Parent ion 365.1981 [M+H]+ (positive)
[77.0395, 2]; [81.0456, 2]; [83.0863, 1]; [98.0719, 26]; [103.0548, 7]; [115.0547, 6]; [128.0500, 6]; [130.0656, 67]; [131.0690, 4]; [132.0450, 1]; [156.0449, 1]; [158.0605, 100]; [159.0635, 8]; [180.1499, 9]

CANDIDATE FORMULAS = C13H26ClFN8O (+1.7 ppm), C21H24N4O2 (+2.5 ppm), C11H25FN10OS (-2.6 ppm), C13H28N6O4S (+4.3 ppm); 49 CHNOPSFCl formulas within 10 ppm
FORMULA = C21H24N4O2
FRAGMENTS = 180.1499 C10H18N3+, 158.0605 C10H8NO+, 130.0656 C9H8N+, 128.0500 C9H6N+, 98.0719 C4H8N3+
SMILES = Cn1nc(C2CCCCC2)cc1NC(=O)Cc1cc2ccccc2[nH]c1=O
INSTRUMENT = Bruker timsTOF Pro 2
COLLISION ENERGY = 60 eV
CCS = 197.8
